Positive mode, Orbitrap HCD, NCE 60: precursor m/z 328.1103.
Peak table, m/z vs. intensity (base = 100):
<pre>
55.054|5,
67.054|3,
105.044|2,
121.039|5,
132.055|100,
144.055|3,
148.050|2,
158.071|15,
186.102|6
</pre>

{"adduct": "[M+H]+", "formula": "C17H17N3O2S", "smiles": "N#Cc1cccc(N2CCC(S(=O)(=O)c3ccccc3)CC2)n1"}
